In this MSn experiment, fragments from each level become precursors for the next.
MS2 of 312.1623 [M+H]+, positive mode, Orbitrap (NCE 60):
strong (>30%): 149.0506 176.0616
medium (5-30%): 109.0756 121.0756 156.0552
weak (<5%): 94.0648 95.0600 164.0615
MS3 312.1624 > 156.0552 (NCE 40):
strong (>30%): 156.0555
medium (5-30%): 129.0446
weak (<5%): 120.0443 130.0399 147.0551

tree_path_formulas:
C17H19FN5+ -(C8H13FN2)-> C9H6N3+
Question: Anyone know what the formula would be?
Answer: C17H18FN5
Question: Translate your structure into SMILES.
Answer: Cc1[nH]ncc1C1CCN(c2ncnc3c(F)cccc23)CC1
